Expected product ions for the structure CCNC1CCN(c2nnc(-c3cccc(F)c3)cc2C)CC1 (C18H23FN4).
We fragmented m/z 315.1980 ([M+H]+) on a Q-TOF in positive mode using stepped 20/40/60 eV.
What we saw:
<pre>
* 95.029/13
* 122.040/3
* 136.056/3
* 160.057/9
* 187.067/16
* 189.083/5
* 214.079/2
* 216.094/100
* 228.094/5
* 242.109/19
* 270.141/80
* 315.199/65
</pre>
